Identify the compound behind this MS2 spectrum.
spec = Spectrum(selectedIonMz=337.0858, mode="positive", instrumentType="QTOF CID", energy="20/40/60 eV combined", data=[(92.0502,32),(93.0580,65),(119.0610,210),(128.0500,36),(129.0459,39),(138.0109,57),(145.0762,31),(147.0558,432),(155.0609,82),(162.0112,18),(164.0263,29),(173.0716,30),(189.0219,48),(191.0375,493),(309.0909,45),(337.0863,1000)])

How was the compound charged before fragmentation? [M+H]+
Give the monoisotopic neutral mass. 336.0778
Assign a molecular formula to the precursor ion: C18H14ClN4O+
Product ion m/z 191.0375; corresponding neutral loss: C8H6N2O
Which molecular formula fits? C18H13ClN4O
Unsaturation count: 14
Give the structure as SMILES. c12ccncc1N(C(=O)c1ccnc(-c3ccc(Cl)cc3)n1)CC2
